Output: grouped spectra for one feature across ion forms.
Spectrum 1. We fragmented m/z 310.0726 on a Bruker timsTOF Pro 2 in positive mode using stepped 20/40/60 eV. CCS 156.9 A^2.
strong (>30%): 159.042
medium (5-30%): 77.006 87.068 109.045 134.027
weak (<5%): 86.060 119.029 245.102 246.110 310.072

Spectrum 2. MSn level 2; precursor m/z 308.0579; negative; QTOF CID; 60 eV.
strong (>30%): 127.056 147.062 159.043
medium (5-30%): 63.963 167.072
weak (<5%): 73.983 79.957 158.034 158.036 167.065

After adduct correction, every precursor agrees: 309.0653 from 310.0726 as [M+H]+; 309.0652 from 308.0579 as [M-H]-.
Molecular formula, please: C12H14F3NO3S. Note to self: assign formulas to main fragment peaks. from the [M-H]- precursor, 159.043 C8H6F3-; 63.963 O2S-. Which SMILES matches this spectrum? CNC(=O)C(C)S(=O)(=O)Cc1cccc(C(F)(F)F)c1.
